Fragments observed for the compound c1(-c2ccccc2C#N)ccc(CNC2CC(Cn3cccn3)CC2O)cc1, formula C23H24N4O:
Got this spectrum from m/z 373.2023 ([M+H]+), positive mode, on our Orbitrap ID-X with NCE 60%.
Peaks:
69.045 7 C3H5N2+
79.054 9 C6H7+
165.070 17 C13H9+
190.065 4 C14H8N+
191.073 4 C14H9N+
192.081 100 C14H10N+
